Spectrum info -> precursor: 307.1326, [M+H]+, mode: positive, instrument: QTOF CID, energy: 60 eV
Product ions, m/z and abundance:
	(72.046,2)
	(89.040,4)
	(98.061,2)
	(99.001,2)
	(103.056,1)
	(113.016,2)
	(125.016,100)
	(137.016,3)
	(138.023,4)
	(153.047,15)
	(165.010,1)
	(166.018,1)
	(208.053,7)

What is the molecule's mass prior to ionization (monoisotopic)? 306.1247
Elemental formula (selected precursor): C15H20ClN4O+
Assign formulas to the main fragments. 208.053 C11H11ClNO+, 153.047 C9H10Cl+, 138.023 C8H7Cl+, 137.016 C8H6Cl+, 125.016 C7H6Cl+
Label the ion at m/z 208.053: C11H11ClNO+
Which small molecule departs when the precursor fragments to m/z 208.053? C4H9N3
Key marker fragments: 125.016 = chlorobenzyl
From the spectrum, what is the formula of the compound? C15H19ClN4O
Q: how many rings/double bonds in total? 8
Which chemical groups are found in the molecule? amide; benzene ring; aryl chloride
Which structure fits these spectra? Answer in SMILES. Cc1nncn1CCNC(=O)C(C)(C)c1cccc(Cl)c1
Compound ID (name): 2-(3-chlorophenyl)-2-methyl-N-[2-(3-methyl-4H-1,2,4-triazol-4-yl)ethyl]propanamide
